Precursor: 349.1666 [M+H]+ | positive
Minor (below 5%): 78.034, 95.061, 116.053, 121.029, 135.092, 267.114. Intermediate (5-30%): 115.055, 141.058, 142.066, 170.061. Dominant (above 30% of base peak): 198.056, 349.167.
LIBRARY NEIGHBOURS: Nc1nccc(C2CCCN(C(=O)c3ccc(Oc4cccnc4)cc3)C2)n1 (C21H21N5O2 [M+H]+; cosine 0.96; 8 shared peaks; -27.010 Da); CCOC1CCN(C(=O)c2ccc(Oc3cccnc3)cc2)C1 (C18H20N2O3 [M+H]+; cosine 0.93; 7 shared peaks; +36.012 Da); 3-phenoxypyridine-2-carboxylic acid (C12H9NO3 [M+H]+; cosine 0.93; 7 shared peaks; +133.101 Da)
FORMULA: C20H20N4O2
PRECURSOR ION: C20H21N4O2+
FRAGMENTS: 198.056 C12H8NO2+, 170.061 C11H8NO+, 142.066 C10H8N+, 141.058 C10H7N+
SMILES: Cn1cc(C2CCCN2C(=O)c2ccc(Oc3cccnc3)cc2)cn1
INSTRUMENT: Bruker timsTOF Pro 2
COLLISION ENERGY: stepped 20/40/60 eV
CCS: 177.4
